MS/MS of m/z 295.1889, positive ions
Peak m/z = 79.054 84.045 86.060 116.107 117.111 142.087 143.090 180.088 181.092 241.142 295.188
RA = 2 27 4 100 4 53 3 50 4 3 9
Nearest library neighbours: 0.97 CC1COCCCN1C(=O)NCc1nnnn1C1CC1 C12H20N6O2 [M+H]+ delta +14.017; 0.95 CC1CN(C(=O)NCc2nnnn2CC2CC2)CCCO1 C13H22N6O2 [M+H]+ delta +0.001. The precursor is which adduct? [M+H]+. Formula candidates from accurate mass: C15H25F3O2 (+3.3 ppm), C13H22N6O2 (+4.1 ppm), C15H28F2OS (-4.3 ppm), C12H26N2O6 (+8.6 ppm); 16 CHNOPSFCl formulas within 10 ppm. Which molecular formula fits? C13H22N6O2. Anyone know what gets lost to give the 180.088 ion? C6H13NO. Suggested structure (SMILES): CC1COCCCN1C(=O)NCc1nnnn1CC1CC1. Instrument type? Bruker timsTOF Pro 2. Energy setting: 20 eV. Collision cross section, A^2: 170.9.
